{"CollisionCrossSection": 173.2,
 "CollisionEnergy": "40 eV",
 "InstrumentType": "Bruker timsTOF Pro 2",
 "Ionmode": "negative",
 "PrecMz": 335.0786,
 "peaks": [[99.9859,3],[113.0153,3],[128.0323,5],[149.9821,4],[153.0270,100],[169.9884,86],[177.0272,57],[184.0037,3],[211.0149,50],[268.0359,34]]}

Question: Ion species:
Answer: [M-H]-
Question: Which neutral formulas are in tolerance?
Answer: C9H22ClFN4O2S2 (+0.6 ppm), C15H14F2N4OS (+0.7 ppm), C10H9F5N8 (-3.4 ppm), C13H16N6OS2 (+9.4 ppm); 93 CHNOPSFCl formulas within 10 ppm
Question: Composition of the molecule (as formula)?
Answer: C15H14F2N4OS
Question: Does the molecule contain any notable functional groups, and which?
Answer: amide; aniline nitrogen; nitrile; benzene ring; thiazole; aryl fluoride
Question: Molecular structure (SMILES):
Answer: CC(CC#N)N(C)C(=O)c1csc(Nc2cc(F)cc(F)c2)n1
Question: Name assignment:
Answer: N-(1-cyanopropan-2-yl)-2-[(3,5-difluorophenyl)amino]-N-methyl-1,3-thiazole-4-carboxamide
